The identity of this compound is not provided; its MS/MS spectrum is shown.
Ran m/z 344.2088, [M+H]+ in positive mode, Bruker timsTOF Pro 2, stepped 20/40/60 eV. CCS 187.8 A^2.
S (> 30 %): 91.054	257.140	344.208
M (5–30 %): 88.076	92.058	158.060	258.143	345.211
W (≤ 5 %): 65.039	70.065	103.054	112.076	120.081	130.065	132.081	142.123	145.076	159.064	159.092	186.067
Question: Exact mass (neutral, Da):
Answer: 343.2008
Question: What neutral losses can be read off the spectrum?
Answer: C4H9NO (morpholine) to 257.140
Question: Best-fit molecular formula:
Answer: C18H25N5O2
Question: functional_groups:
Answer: amide; tertiary amine; benzene ring; morpholine
Question: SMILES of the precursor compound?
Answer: CC(C)(CNC(=O)c1cn(Cc2ccccc2)nn1)N1CCOCC1
